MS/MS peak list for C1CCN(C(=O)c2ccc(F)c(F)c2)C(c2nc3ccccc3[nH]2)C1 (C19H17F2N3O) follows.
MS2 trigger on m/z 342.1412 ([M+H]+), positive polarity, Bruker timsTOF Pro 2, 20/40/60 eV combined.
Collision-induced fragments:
+ (<5%) | 157.076 [C10H9N2+], 259.068
++ (5-30%) | 84.081 [C5H10N+], 113.020 [C6H3F2+], 119.061 [C7H7N2+], 185.108
+++ (>30%) | 141.015 [C7H3F2O+], 342.142 [C19H18F2N3O+]
CCS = 180.4
